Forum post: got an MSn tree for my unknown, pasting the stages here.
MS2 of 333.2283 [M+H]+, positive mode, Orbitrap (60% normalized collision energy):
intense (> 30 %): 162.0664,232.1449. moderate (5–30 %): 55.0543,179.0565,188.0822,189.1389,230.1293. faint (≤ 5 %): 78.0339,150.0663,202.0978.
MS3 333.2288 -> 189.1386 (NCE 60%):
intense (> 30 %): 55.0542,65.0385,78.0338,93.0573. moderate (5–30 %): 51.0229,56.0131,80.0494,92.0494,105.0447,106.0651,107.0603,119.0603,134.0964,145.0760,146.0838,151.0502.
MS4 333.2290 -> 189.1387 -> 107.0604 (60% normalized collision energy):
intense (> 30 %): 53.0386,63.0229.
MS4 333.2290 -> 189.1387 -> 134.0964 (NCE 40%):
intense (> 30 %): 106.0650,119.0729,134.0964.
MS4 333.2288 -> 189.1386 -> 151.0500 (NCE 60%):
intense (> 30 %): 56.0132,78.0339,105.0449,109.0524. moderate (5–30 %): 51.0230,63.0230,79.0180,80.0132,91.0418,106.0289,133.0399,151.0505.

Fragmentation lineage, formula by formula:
C18H29N4O2+ -(C6H12N2O2)-> C12H17N2+ -(C6H10)-> C6H7N2+
C18H29N4O2+ -(C6H12N2O2)-> C12H17N2+ -(C3H5N)-> C9H12N+
FORMULA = C18H28N4O2
SMILES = CC1CCN(c2ccc(CNC(=O)N3CCC(O)CC3)cn2)CC1
